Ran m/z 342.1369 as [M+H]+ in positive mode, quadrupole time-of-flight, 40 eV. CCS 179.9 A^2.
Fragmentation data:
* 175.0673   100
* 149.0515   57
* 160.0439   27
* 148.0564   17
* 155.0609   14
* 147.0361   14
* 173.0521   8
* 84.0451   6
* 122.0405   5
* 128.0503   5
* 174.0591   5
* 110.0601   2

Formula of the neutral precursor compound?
C17H16FN5O2
What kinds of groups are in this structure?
lactam; aniline nitrogen; nitrile; benzene ring; aryl fluoride
SMILES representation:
Cc1noc(C2CC(=O)N(C3CN(c4cccc(F)c4C#N)C3)C2)n1
Any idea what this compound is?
2-fluoro-6-{3-[4-(3-methyl-1,2,4-oxadiazol-5-yl)-2-oxopyrrolidin-1-yl]azetidin-1-yl}benzonitrile
